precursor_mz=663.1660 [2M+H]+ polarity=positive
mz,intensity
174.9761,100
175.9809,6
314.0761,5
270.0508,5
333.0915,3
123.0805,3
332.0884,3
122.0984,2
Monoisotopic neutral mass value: 331.0787
Elemental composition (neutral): C15H16ClF2NO3
Structural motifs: carboxylic acid, amide, benzene ring, aryl fluoride, aryl chloride
Assigned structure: C1CCN(C(=O)c2cc(F)c(F)cc2Cl)CCC1CC(=O)O
Instrument: Bruker timsTOF Pro 2
CE: 60 eV
Collision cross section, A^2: 229.3
